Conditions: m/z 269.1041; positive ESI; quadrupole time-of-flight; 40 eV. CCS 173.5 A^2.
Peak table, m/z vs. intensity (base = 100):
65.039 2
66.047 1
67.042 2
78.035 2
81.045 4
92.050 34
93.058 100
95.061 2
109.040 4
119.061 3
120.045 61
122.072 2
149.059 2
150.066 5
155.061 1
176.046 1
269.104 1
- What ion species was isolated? [M+H]+
- Any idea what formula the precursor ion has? C14H13N4O2+
- Assigned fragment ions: 150.066 C7H8N3O+; 120.045 C7H6NO+; 93.058 C6H7N+; 92.050 C6H6N+
- What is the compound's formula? C14H12N4O2
- Unsaturation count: 11
- Structure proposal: Cc1noc2ncc(NC(=O)Cc3cccnc3)cc12
